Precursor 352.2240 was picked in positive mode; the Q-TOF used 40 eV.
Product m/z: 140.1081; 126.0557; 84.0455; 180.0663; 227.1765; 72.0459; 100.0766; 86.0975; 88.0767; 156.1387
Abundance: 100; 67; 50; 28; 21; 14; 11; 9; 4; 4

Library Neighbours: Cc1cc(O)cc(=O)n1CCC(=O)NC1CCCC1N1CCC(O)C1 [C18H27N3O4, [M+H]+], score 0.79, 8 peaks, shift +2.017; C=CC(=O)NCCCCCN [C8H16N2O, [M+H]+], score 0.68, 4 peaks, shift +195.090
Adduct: [M+H]+
Formula: C18H29N3O4
Precursor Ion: C18H30N3O4+
Fragments: 140.1081 C8H14NO+, 126.0557 C6H8NO2+, 84.0455 C4H6NO+
Diagnostic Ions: 100.0766 = methylene-morpholinium
Smiles: Cc1cc(O)cc(=O)n1CCC(=O)NCC(C(C)C)N1CCOCC1
